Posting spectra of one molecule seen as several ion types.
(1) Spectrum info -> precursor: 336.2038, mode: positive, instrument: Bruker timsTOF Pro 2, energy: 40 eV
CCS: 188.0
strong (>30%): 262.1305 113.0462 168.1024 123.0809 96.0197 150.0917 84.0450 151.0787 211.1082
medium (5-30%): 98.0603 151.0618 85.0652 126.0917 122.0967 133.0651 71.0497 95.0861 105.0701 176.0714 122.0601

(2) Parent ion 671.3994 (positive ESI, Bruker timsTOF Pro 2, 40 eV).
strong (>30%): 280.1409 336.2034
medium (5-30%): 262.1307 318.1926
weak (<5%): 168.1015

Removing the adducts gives 335.1965 from 336.2038 as [M+H]+; 335.1961 from 671.3994 as [2M+H]+.
Composition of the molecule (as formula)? C16H25N5O3
What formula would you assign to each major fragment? from the [M+H]+ precursor, 262.1305 C12H16N5O2+, 168.1024 C9H14NO2+, 123.0809 C8H11O+, 113.0462 C3H5N4O+, 96.0197 C3H2N3O+
Propose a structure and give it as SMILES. CC(C)(C)n1cnc(C(=O)NC2CCC(=O)NC2C2CCCO2)n1
